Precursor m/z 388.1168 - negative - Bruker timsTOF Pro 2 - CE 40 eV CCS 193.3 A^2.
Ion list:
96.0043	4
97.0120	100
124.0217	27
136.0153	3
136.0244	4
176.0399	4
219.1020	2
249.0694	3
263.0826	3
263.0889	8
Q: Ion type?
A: [M-H]-
Q: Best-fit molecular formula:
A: C19H23N3O2S2
Q: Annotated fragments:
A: 249.0694 C12H13N2O2S-, 176.0399 C9H8N2S-, 124.0217 C6H6NS-, 97.0120 C5H5S-, 96.0043 C5H4S-
Q: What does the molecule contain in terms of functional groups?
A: amide, thiophene, thiazole
Q: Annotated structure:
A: CCCC(NC(=O)c1scnc1C1CC1)C(=O)N1CCc2sccc2C1
